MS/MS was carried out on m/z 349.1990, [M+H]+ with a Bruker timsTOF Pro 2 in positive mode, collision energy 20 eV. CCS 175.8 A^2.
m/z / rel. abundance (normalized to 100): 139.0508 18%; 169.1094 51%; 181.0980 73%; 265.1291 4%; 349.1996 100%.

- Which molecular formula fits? C16H24N6O3
- Structure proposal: Cc1n[nH]c(C2CN(C(=O)CCCc3nc(C(C)C)no3)CCO2)n1
- Compound: 1-[2-(3-methyl-1H-1,2,4-triazol-5-yl)morpholin-4-yl]-4-[3-(propan-2-yl)-1,2,4-oxadiazol-5-yl]butan-1-one
